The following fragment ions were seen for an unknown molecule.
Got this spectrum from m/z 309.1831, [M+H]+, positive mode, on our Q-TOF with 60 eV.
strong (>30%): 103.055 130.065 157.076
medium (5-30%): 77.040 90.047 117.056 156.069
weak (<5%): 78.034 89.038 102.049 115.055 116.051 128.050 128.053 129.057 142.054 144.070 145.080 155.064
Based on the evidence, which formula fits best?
C17H20N6
Predicted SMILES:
Cc1nnc2n1CC(NCc1ccc(-n3ccnc3)cc1)CC2
Which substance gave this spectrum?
N-{[4-(1H-imidazol-1-yl)phenyl]methyl}-3-methyl-5H,6H,7H,8H-[1,2,4]triazolo[4,3-a]pyridin-6-amine
